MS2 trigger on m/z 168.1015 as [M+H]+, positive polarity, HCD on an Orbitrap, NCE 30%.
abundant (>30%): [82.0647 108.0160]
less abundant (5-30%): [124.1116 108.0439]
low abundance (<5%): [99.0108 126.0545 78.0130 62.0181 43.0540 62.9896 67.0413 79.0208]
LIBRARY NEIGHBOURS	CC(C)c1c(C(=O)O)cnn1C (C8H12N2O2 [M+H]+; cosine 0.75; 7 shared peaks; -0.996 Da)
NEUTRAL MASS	167.0946
FORMULA	C9H13NO2
FRAGMENTS	124.1116 C8H14N+; 108.0439 C6H6NO+; 82.0647 C5H8N+
GROUPS	carboxylic acid
SMILES	CC(C)n1ccc(C(=O)O)c1C
